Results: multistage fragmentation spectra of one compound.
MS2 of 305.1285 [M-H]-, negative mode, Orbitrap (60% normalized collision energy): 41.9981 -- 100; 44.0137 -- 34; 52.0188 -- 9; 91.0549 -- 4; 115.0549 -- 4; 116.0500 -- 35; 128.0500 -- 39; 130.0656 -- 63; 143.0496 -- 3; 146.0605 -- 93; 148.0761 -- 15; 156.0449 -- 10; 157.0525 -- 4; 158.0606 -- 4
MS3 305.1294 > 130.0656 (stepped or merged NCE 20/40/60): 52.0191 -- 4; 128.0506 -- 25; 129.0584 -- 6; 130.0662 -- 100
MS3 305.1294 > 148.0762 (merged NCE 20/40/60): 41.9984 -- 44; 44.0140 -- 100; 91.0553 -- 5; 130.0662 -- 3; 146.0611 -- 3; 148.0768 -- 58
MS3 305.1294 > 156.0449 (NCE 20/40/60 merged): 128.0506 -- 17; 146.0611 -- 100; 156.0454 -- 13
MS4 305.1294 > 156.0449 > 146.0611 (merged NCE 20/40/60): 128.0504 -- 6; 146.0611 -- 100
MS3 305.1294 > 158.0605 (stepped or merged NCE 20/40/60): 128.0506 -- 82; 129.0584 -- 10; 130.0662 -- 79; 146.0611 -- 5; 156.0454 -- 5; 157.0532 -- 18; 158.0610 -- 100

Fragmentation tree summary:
C19H17N2O2- -(C10H9NO2)-> C9H8N-
C19H17N2O2- -(C10H7NO)-> C9H10NO-
C19H17N2O2- -(C9H11NO)-> C10H6NO-
C19H17N2O2- -(C9H9NO)-> C10H8NO-
{"formula": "C19H18N2O2", "smiles": "O=C(Cc1c[nH]c2ccccc12)NC1c2ccccc2CC1O", "name": "N-[(1R,2S)-2-hydroxy-2,3-dihydro-1H-inden-1-yl]-2-(1H-indol-3-yl)acetamide"}
